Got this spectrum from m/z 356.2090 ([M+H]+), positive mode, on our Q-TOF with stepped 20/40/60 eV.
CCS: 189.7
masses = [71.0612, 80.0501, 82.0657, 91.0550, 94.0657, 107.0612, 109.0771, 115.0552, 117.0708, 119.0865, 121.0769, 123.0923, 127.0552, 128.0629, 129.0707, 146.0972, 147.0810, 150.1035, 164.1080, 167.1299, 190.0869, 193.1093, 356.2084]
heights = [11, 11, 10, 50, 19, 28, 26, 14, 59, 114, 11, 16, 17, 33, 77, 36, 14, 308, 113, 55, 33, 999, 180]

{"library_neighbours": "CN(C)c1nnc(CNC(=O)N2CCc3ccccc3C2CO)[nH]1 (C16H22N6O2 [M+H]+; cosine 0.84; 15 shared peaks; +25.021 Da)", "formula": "C19H25N5O2", "fragments": "193.1093 C9H13N4O+, 167.1299 C8H15N4+, 164.1080 C10H14NO+, 150.1035 C8H12N3+, 129.0707 C10H9+, 119.0865 C9H11+, 117.0708 C9H9+, 91.0550 C7H7+", "diagnostic_ions": "91.0550 = benzyl/tropylium", "smiles": "Cc1cc(CNC(=O)N2CCc3ccccc3C2CO)nc(N(C)C)n1"}
